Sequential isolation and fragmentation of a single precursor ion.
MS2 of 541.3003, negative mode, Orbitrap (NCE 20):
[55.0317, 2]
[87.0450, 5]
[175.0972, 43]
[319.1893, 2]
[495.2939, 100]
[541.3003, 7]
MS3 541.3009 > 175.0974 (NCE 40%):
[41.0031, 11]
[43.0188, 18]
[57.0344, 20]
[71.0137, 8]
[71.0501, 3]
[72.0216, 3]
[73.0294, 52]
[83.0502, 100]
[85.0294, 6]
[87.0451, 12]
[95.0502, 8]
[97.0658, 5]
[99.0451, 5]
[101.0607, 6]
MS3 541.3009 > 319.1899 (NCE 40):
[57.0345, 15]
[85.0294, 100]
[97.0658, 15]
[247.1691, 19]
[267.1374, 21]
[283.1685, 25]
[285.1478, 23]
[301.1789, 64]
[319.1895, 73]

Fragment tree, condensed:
C28H45O10- -(C20H30O6)-> C8H15O4-
C28H45O10- -(C9H18O6)-> C19H27O4-
{"adduct": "[M+HCOO]-", "formula": "C27H44O8", "class": "Lipids and lipid-like molecules > Steroids and steroid derivatives > Bile acids, alcohols and derivatives", "smiles": "CC(O)(CO)CCC(O)C(C)(O)C1CCC2(O)C3=CC(=O)C4CC(O)C(O)CC4(C)C3CCC12C"}
